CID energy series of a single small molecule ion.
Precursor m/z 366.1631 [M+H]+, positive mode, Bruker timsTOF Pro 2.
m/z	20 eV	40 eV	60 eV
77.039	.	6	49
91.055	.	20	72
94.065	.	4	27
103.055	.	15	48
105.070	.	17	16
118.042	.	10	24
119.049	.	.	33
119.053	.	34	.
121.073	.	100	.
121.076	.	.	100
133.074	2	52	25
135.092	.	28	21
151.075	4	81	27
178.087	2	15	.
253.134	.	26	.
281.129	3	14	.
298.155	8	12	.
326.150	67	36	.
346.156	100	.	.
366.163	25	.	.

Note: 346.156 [C18H21FN3O3+] is the top peak at low CE, replaced by 121.076 [C7H9N2+] once the energy is high.
Formula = C18H21F2N3O3
Smiles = COc1ccc(CCNC(=O)C2CCCc3[nH]ncc32)cc1OC(F)F
